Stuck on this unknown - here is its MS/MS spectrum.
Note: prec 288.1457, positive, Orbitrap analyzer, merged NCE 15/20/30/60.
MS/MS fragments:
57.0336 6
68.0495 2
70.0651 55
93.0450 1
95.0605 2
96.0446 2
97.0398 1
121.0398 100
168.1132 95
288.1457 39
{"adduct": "[M+H]+", "formula": "C14H17N5O2", "smiles": "CCc1nc(C2CCCN2C(=O)Nc2ccncc2)no1"}
